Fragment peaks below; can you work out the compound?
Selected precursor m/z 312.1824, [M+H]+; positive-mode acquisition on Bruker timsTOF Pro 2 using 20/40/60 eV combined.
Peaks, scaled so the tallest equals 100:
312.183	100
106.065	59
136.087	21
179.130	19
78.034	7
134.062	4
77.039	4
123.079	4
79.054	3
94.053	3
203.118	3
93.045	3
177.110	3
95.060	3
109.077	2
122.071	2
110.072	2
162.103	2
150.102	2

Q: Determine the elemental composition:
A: C17H21N5O
Q: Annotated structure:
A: Cc1nccc(N2CCN(C(=O)C(C)c3cccnc3)CC2)n1
Q: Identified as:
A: 1-[4-(2-methylpyrimidin-4-yl)piperazin-1-yl]-2-(pyridin-3-yl)propan-1-one
